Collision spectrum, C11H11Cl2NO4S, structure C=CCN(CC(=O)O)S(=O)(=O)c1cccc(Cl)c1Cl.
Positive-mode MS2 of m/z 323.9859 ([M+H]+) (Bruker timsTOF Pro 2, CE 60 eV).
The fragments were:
MAJOR [above 30% of base peak]: 144.960, 108.984 | MODERATE [5-30%]: 172.969, 89.039 | MINOR [below 5%]: 172.966, 115.058, 110.987, 74.014, 73.007
